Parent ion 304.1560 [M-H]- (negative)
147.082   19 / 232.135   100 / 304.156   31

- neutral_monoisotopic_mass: 305.1627
- Candidate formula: C17H23NO4
- Molecular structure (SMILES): CC(C)N(CCC(=O)O)C(=O)c1cccc2c1OC(C)(C)C2
- Which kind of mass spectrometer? Bruker timsTOF Pro 2
- Energy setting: 20 eV
- Collision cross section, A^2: 178.5
